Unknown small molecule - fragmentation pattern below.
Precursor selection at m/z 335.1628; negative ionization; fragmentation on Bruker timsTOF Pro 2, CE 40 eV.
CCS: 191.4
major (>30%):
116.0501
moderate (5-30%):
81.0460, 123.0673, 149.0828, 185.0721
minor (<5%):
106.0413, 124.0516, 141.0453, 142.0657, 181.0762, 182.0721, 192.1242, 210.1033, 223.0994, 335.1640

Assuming [M-H]-, subtracting the adduct gives 335.1628 + 1.0073 = 336.1701 Da for the neutral.
Elemental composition C18H20N6O (+0.6 ppm, RDBE 12), picked from 41 formulas within 10 ppm.
Interpretation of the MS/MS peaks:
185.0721 C11H9N2O-, loss of C7H10N4
149.0828 C7H9N4-, loss of C11H10N2O
141.0453 C9H5N2-, loss of C9H14N4O
123.0673 C5H7N4-, loss of C13H12N2O
116.0501 C8H6N-, loss of C10H13N5O
81.0460 C4H5N2-, loss of C14H14N4O
Parts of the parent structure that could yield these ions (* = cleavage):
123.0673 *N(*)c1cc(C)nc(N)n1
116.0501 *c1cc2ccccc2[nH]1
81.0460 *N1CCN(*)CC1
The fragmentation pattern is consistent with Cc1cc(N2CCN(C(=O)c3cc4ccccc4[nH]3)CC2)nc(N)n1, formula C18H20N6O.
